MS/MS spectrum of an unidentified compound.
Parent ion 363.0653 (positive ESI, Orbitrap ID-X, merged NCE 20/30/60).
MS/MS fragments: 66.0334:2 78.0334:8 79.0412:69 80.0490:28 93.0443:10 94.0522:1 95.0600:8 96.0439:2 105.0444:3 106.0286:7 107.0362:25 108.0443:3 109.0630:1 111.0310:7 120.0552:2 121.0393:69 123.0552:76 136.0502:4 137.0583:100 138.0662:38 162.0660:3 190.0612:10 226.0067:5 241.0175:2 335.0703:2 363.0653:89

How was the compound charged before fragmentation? [M+H]+. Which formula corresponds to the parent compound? C16H12ClFN4O3. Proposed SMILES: n1ccc(C(=O)NNC2CC(=O)N(c3ccc(F)c(Cl)c3)C2=O)cc1. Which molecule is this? N'-[1-(3-chloro-4-fluorophenyl)-2,5-dioxopyrrolidin-3-yl]pyridine-4-carbohydrazide.
